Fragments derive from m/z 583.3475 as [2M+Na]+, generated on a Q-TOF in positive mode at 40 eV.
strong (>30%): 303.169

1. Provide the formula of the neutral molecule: C15H24N2O3
2. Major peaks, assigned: 303.169 C15H24N2NaO3+
3. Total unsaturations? 5
